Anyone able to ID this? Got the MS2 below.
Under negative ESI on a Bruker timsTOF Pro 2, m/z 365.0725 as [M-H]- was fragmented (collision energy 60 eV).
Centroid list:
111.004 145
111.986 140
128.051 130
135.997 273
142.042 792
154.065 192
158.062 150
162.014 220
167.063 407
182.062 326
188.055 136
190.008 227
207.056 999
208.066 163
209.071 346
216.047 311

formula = C18H14N4O3S
name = 2-[2-(pyrimidin-2-yl)-1,3-thiazole-4-carbonyl]-1,2,3,4-tetrahydroisoquinoline-3-carboxylic acid
smiles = O=C(O)C1Cc2ccccc2CN1C(=O)c1csc(-c2ncccn2)n1
